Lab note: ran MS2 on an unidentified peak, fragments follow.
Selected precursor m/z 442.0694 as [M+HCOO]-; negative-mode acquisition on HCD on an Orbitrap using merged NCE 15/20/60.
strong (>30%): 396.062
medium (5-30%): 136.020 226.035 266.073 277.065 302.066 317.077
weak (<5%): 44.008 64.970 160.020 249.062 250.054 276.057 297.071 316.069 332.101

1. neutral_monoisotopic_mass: 397.0708
2. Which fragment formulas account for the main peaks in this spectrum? 396.062 C17H13F3N3O3S-
3. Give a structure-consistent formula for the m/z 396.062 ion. C17H13F3N3O3S-
4. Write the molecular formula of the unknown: C17H14F3N3O3S
5. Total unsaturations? 11
6. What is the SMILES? COc1ccc(-c2cc(C(F)F)nn2-c2ccc(S(N)(=O)=O)cc2)cc1F
7. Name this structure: Deracoxib
